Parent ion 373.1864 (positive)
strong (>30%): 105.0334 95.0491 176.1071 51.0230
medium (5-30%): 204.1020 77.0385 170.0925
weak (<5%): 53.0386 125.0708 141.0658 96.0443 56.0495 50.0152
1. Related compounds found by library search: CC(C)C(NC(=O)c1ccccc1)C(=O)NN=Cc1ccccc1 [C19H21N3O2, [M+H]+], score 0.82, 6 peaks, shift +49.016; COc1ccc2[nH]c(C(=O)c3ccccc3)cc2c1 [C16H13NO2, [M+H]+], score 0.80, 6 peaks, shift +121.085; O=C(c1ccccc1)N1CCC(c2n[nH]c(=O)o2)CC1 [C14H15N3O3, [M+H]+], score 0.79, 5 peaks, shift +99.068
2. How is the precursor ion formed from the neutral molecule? [M+H]+
3. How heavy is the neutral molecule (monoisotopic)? 372.1798
4. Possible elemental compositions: C19H24N4O4 (-1.7 ppm), C12H21FN10O3 (+2.4 ppm), C19H30ClFN2S (-3.0 ppm), C12H30ClN6O3P (-3.8 ppm); 36 CHNOPSFCl formulas within 5 ppm
5. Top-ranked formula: C19H24N4O4
6. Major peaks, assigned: 204.1020 C12H14NO2+; 176.1071 C11H14NO+; 170.0925 C7H12N3O2+; 105.0334 C7H5O+; 95.0491 C6H7O+; 77.0385 C6H5+; 53.0386 C4H5+; 51.0230 C4H3+
7. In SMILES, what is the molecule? c1c(CNC(=O)C(NC(=O)c2ccccc2)C(C)C)n(C)c(=O)n(C)c1=O
8. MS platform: Orbitrap ID-X, MSn scans merged into one pseudo-MS2
9. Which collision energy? NCE 20/30/40/60 merged
